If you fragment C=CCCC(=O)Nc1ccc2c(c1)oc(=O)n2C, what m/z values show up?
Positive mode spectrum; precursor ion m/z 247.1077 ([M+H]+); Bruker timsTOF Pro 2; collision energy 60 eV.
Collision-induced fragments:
(65.039, 0.32),(80.050, 0.43),(91.042, 0.34),(92.050, 1.00),(93.057, 0.48),(94.065, 0.28),(119.061, 0.24),(163.051, 0.34)
